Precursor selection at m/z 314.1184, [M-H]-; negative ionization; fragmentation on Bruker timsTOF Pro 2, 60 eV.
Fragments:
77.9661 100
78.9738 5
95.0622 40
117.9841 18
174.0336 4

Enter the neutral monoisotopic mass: 315.1253
Formula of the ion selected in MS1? C13H20N3O4S-
Which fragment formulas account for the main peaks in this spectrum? 95.0622 C5H7N2-; 78.9738 HNO2S-; 77.9661 NO2S-
What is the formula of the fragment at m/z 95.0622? C5H7N2-
To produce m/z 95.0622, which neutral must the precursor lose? C8H13NO4S
Formula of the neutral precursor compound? C13H21N3O4S
How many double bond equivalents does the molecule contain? 5
Which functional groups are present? carboxylic acid; sulfonamide; pyrazole
Putative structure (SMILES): c1(S(=O)(=O)NC2(CC(=O)O)CCCCC2)cnn(CC)c1
Compound: 2-[1-(1-ethyl-1H-pyrazole-4-sulfonamido)cyclohexyl]acetic acid
